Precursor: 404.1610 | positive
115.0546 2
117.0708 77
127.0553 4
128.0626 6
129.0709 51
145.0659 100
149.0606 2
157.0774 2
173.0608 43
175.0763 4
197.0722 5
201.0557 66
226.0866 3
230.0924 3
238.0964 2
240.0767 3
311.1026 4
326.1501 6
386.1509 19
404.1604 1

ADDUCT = [M+H]+
FORMULA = C23H21N3O4
FRAGMENTS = 201.0557 C12H9O3+, 145.0659 C10H9O+, 117.0708 C9H9+
SMILES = Cc1cc(C)c2oc(C(=O)Nc3c(C)n(C)n(-c4ccccc4)c3=O)cc(=O)c2c1
INSTRUMENT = Bruker timsTOF Pro 2
COLLISION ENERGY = 40 eV
CCS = 202.0
